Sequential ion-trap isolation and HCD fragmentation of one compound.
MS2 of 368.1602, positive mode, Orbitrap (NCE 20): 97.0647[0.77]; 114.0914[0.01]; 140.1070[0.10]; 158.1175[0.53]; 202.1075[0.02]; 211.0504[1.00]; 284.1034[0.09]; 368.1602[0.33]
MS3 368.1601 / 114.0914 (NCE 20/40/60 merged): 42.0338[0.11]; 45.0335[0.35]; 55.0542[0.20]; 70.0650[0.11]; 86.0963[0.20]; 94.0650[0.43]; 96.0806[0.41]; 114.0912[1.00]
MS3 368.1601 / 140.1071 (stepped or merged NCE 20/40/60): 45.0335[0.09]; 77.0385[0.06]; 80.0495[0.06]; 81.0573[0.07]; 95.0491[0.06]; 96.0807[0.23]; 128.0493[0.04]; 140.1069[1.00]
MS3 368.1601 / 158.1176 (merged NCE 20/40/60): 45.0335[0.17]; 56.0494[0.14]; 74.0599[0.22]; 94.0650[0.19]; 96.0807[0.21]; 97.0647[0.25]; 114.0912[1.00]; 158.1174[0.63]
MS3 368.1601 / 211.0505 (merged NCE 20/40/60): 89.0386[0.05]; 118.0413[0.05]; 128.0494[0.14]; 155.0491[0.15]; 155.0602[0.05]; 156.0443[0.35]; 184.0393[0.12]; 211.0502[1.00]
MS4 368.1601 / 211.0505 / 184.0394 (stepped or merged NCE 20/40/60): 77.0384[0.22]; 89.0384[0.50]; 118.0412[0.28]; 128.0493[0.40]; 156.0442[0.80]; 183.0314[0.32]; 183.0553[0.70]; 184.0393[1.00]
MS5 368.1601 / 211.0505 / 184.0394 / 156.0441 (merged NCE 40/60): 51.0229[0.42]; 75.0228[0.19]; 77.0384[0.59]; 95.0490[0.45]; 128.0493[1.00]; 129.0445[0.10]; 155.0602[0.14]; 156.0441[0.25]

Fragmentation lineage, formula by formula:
C20H22N3O4+, minus C14H10N2O3 gives C6H12NO+
C20H22N3O4+, minus C12H8N2O3 gives C8H14NO+
C20H22N3O4+, minus C12H6N2O2 gives C8H16NO2+
C20H22N3O4+, minus C8H15NO2 gives C12H7N2O2+, minus CHN gives C11H6NO2+, minus CO gives C10H6NO+
Ion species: [M+H]+. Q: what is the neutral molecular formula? C20H21N3O4. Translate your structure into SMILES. O=C(c1cn[nH]c1-c1cc2ccccc2o1)N1CCOC2(CCCOC2)C1.
